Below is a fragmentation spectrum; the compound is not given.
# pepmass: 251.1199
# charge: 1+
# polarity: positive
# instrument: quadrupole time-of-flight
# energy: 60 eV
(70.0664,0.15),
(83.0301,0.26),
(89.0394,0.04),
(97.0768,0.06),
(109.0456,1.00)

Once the [M+H]+ adduct is accounted for, M = 251.1199 - 1.0073 = 250.1126 Da.
Of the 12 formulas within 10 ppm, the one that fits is C13H15FN2O2 (+3.5 ppm, RDBE 7).
The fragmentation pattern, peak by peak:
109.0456 C7H6F+, loss of C6H10N2O2; fluorobenzyl
97.0768 C5H9N2+, loss of C8H7FO2
70.0664 C4H8N+, loss of C9H8FNO2
Structure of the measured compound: 2-(2-fluorophenyl)-N-(2-oxopiperidin-3-yl)acetamide, C13H15FN2O2, O=C(Cc1ccccc1F)NC1CCCNC1=O.
Stereochemistry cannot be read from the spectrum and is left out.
